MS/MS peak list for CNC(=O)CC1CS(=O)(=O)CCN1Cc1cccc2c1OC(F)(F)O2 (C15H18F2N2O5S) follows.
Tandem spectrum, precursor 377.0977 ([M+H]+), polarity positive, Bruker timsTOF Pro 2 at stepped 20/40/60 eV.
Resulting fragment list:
77.0392 6
105.0339 18 C7H5O+
171.0258 100
304.0458 59 C12H12F2NO4S+
377.0985 17 C15H19F2N2O5S+
Collision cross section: 179.3
